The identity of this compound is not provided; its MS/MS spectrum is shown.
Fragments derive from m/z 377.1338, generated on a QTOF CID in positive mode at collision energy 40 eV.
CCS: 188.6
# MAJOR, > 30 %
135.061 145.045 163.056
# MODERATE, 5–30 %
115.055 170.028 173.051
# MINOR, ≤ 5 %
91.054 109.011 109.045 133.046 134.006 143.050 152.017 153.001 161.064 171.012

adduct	[M+H]+
neutral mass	376.1257
fragments	163.056 C10H8FO+, 145.045 C10H6F+, 135.061 C9H8F+
formula	C19H21FN2O3S
smiles	CN(C)S(=O)(=O)c1ccccc1CNC(=O)C1CC1c1ccc(F)cc1
